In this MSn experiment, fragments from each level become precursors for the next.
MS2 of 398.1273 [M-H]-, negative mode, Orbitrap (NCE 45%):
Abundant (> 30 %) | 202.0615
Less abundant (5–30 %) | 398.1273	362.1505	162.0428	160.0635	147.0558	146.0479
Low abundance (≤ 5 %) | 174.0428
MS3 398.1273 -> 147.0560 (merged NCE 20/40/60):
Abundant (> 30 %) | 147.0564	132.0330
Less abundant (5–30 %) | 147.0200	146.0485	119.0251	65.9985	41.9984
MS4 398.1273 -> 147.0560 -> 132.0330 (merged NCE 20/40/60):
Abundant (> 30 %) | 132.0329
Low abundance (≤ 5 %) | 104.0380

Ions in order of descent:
C21H21ClN3O3- -(C13H14ClNO2)-> C8H7N2O- -(CH3)-> C7H4N2O-
Question: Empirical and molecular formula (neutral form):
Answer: C21H22ClN3O3
Question: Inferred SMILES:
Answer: Cn1c(=O)[nH]c2ccc(C(=O)NCC3(c4ccccc4Cl)CCOCC3)cc21
